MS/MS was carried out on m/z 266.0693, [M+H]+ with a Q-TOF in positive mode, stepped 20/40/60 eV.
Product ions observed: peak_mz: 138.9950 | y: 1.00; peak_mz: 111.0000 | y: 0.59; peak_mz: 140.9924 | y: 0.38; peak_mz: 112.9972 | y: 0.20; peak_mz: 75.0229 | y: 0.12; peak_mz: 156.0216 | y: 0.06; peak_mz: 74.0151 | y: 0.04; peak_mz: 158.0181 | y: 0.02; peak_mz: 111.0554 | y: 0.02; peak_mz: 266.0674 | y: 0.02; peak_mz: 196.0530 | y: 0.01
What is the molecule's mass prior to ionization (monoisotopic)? 265.0618
Which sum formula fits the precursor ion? C12H13ClN3O2+
Major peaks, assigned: 156.0216 C7H7ClNO+; 138.9950 C7H4ClO+; 111.0000 C6H4Cl+; 75.0229 C6H3+; 74.0151 C6H2+
m/z 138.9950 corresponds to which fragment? C7H4ClO+
What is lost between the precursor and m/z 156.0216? C5H6N2O
What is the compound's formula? C12H12ClN3O2
Unsaturation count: 8
Does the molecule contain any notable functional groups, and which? amide; benzene ring; aryl chloride
Output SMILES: O=C(NC(C)(C)c1ncon1)c1ccc(Cl)cc1
